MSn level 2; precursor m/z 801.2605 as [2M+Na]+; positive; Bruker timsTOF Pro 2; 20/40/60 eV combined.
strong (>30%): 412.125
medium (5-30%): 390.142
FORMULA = C20H18F3N3O2
